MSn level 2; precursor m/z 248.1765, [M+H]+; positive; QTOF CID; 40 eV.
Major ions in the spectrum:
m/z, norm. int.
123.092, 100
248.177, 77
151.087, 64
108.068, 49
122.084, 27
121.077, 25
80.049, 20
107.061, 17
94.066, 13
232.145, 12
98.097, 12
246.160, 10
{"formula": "C14H21N3O", "smiles": "CN(C)c1cc(C(=O)N2CCCCCC2)ccn1"}
